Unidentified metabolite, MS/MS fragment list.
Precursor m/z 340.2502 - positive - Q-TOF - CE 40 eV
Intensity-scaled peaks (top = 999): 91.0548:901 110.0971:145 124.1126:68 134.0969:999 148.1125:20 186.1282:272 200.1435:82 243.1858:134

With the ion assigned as [M+H]+, the free molecule has mass 340.2502 - 1.0073 = 339.2429.
Candidates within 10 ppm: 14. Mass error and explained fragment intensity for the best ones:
C17H30FN5O -1.5 ppm, 81%
C20H29N5 +1.8 ppm, 100%
C19H34ClN3 -3.5 ppm, 81%
C19H33NO4 +5.8 ppm, 81%
C17H33N5S -8.1 ppm, 81%
Preferred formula C20H29N5 -- +1.8 ppm, RDBE 9, strongest fragment support.
Interpreting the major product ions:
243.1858 C16H23N2+, loss of C4H7N3
200.1435 C14H18N+, loss of C6H12N4
186.1282 C13H16N+, loss of C7H14N4
134.0969 C9H12N+, loss of C11H18N4
124.1126 C8H14N+, loss of C12H16N4
110.0971 C7H12N+, loss of C13H18N4
91.0548 C7H7+, loss of C13H23N5; benzyl/tropylium
Correct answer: Cc1nnc(CN2CC3(C)CN(Cc4ccccc4)CC3(C)C2)n1C with formula C20H29N5
